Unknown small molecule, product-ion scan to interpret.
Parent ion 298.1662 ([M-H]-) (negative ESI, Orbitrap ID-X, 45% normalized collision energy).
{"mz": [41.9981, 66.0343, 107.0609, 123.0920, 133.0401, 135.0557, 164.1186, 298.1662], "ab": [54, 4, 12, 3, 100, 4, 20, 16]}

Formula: C16H21N5O
Groups: urea; pyridine; pyrrolidine; pyrazole
Smiles: Cc1cc(NC(=O)N2CCC(Cc3cnn(C)c3)C2)ccn1
